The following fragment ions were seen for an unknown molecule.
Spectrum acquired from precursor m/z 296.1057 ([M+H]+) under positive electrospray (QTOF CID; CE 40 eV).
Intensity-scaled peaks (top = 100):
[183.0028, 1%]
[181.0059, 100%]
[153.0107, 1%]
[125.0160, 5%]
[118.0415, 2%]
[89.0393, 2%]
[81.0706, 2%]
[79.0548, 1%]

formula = C15H18ClNO3
name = 1-(5-chloro-2,3-dihydro-1-benzofuran-7-carbonyl)-2,2-dimethylpyrrolidin-3-ol
smiles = CC1(C)C(O)CCN1C(=O)c1cc(Cl)cc2c1OCC2
